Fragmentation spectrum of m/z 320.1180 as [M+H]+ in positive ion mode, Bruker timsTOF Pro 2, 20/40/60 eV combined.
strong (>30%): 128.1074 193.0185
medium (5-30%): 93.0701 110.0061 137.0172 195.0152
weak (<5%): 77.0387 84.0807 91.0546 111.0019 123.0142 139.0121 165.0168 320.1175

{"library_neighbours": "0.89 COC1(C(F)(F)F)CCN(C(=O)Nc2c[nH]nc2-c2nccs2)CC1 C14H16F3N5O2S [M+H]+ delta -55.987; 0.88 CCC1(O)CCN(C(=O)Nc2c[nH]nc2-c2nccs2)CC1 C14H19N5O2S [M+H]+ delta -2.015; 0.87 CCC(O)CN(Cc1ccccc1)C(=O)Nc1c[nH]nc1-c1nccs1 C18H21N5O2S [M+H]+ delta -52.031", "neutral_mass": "319.1103", "candidate_formulas": "C14H17N5O2S (+1.3 ppm), C9H21NO11 (-2.3 ppm), C12H19FN3O4P (+3.1 ppm), C11H21ClF3N3S (+3.3 ppm), C7H20ClFN7O2P (+5.8 ppm); 52 CHNOPSFCl formulas within 10 ppm", "formula": "C14H17N5O2S", "smiles": "O=C(Nc1c[nH]nc1-c1nccs1)N1C2CCC1CC(O)C2"}
